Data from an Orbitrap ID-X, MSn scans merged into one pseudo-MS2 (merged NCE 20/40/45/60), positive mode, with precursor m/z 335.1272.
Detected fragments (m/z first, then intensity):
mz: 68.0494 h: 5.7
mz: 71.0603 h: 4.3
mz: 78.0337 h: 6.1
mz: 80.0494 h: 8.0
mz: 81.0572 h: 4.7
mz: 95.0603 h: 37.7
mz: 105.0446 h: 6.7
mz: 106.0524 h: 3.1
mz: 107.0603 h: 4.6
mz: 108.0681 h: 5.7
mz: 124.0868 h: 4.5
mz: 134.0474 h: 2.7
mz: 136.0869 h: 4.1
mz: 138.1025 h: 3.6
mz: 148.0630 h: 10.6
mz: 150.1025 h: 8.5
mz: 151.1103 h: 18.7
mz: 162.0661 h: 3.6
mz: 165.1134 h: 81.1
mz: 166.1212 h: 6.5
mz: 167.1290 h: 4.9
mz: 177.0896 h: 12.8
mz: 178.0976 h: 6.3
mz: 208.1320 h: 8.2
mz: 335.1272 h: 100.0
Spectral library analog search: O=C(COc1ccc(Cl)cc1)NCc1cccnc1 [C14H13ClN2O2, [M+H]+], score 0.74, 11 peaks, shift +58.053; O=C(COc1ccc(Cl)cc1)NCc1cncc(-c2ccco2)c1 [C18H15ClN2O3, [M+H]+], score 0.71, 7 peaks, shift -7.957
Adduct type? [M+H]+
What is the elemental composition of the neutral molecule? C16H19ClN4O2
Annotated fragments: 178.0976 C9H12N3O+; 166.1212 C8H14N4+; 165.1134 C8H13N4+; 151.1103 C8H13N3+; 150.1025 C8H12N3+; 105.0446 C6H5N2+; 95.0603 C5H7N2+; 78.0337 C5H4N+
Degree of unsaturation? 9
Write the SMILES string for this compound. Cc1cc(CNC(=O)COc2ccc(Cl)cc2)nc(N(C)C)n1
